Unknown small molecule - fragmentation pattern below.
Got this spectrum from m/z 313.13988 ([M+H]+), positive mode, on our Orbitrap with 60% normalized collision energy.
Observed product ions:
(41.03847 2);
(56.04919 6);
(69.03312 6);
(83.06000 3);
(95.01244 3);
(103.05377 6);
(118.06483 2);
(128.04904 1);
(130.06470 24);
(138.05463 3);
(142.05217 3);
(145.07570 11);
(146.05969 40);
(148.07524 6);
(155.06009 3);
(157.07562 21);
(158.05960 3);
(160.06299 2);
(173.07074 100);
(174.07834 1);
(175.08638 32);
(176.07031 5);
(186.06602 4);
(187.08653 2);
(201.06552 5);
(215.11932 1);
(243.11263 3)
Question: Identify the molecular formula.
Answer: C15H16N6O2
Question: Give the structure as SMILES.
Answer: Cc1cc(=O)[nH]c2cc(NC(=O)CCCn3cnnn3)ccc12
